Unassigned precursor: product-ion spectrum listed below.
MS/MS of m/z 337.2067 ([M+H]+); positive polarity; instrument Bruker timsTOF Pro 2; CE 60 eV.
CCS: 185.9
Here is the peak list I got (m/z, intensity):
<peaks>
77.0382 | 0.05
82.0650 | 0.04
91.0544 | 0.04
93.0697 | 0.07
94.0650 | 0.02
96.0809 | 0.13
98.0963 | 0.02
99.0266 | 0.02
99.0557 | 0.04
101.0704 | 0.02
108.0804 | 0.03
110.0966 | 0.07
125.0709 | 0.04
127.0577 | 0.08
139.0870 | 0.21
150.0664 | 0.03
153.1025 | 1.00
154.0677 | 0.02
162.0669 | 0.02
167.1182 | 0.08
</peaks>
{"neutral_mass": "336.1984", "precursor_ion": "C17H29N4OS+", "fragments": "167.1182 C9H15N2O+, 153.1025 C8H13N2O+, 139.0870 C7H11N2O+, 110.0966 C7H12N+, 96.0809 C6H10N+", "formula": "C17H28N4OS", "groups": "tertiary amine; urea; piperidine; thiazole", "smiles": "CC(C)(C)c1cnc(CN2CCC(N3CCCNC3=O)CC2)s1", "name": "1-{1-[(5-tert-butyl-1,3-thiazol-2-yl)methyl]piperidin-4-yl}-1,3-diazinan-2-one"}
